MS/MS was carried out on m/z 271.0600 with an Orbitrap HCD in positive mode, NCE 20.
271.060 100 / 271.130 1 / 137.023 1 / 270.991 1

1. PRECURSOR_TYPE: [M+H]+
2. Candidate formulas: C15H10O5 (-0.4 ppm), C7H14N2O7S (+2.0 ppm), C10H10F4O4 (+4.5 ppm); 21 CHNOPSFCl formulas within 5 ppm
3. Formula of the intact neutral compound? C15H10O5
